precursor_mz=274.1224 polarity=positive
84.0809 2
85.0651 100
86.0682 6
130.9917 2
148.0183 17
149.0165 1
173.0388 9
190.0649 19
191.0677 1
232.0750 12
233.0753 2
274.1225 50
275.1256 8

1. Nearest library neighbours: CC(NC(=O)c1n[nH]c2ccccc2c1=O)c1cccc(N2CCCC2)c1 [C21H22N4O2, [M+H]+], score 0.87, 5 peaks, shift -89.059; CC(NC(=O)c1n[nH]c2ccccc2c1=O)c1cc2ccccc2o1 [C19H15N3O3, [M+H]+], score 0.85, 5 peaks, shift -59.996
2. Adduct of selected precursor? [M+H]+
3. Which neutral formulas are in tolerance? C19H15NO (-0.9 ppm), C11H19N3O3S (+1.5 ppm), C14H15F4N (+3.9 ppm), C13H20ClNO3 (+7.1 ppm), C9H16FN7S (-7.6 ppm); 25 CHNOPSFCl formulas within 10 ppm
4. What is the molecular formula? C11H19N3O3S
5. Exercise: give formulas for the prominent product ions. 232.0750 C8H14N3O3S+; 190.0649 C6H12N3O2S+; 85.0651 C5H9O+
6. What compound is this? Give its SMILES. CC(C)n1cc(S(=O)(=O)NC2(C)CCOC2)cn1
7. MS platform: Bruker timsTOF Pro 2
8. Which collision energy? 20 eV
9. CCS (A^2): 161.7
